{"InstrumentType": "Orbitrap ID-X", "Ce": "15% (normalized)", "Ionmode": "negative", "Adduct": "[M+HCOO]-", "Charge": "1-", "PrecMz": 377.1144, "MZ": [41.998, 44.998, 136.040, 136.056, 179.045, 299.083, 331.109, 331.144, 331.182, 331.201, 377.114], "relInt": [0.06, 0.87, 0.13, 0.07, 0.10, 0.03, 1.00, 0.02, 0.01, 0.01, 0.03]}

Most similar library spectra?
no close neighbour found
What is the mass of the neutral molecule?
332.1172
Which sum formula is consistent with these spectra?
C17H17FN2O4
Identify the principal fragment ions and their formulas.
331.109 C17H16FN2O4-; 136.040 C7H6NO2-; 44.998 CHO2-
What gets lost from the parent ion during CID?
CH2O2 (formic acid from the adduct) to 331.109
Compound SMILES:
c1ccc(C(CNC(=O)Nc2ccc3c(c2)OCO3)OC)cc1F
